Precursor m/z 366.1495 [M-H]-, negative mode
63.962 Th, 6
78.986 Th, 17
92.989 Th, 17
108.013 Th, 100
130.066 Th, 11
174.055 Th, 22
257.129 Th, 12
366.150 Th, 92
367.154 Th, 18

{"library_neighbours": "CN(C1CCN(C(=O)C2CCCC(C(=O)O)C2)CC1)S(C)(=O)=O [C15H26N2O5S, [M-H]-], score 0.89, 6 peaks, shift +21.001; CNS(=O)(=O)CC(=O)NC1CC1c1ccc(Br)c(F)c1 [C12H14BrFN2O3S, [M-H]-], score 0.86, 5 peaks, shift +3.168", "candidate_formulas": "C17H25N3O4S (+0.5 ppm), C10H22FN9O3S (+4.7 ppm), C14H26ClF4NO3 (+8.3 ppm); 71 CHNOPSFCl formulas within 10 ppm", "formula": "C17H25N3O4S", "fragments": "108.013 C2H6NO2S-, 92.989 CH3NO2S-, 78.986 CH3O2S-", "smiles": "Cc1ccc(C(=O)NCC(=O)N2CCC(N(C)S(C)(=O)=O)CC2)cc1", "instrument": "Bruker timsTOF Pro 2", "collision_energy": "20/40/60 eV combined", "ccs": "185.0"}
